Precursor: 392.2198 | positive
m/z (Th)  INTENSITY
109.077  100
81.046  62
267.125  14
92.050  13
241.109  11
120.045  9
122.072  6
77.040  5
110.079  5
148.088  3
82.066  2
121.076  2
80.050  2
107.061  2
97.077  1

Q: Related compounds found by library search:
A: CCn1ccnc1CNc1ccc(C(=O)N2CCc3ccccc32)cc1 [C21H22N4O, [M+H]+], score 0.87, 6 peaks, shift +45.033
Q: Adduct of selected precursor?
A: [M+H]+
Q: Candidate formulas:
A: C21H25N7O (+1.2 ppm), C20H38ClNS2 (-2.3 ppm), C21H33N3S2 (+2.4 ppm); 57 CHNOPSFCl formulas within 10 ppm
Q: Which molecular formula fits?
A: C21H25N7O
Q: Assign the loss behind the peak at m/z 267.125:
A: C6H11N3
Q: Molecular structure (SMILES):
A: CCn1ccnc1CN1CCN(c2ccc(C(=O)Nc3ccccc3)nn2)CC1
Q: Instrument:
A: Bruker timsTOF Pro 2
Q: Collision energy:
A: 60 eV
Q: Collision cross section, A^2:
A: 200.7
